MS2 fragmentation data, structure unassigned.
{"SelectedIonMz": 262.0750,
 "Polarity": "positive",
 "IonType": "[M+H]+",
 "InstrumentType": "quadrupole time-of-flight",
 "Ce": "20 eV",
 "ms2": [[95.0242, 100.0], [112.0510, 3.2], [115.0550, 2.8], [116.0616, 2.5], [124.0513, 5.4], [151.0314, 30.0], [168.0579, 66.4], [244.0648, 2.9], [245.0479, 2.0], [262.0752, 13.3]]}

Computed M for [M+H]+: 262.0750 - 1.0073 = 261.0677
27 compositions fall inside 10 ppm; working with C13H12ClN3O (+3.2 ppm; RDBE 9).
Assigned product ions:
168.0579 C9H11ClN+, loss of C4H2N2O
151.0314 C9H8Cl+, loss of C4H5N3O
124.0513 C5H6N3O+, loss of C8H7Cl
112.0510 C4H6N3O+, loss of C9H7Cl
95.0242 C4H3N2O+, loss of C9H10ClN
Annotated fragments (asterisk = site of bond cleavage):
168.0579 *NC1CC1c1cccc(Cl)c1
151.0314 *C1CC1c1cccc(Cl)c1
124.0513 *C(*)NC(=O)c1cc[nH]n1
112.0510 *NC(=O)c1cc[nH]n1
Solution: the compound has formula C13H12ClN3O and SMILES O=C(NC1CC1c1cccc(Cl)c1)c1cc[nH]n1.
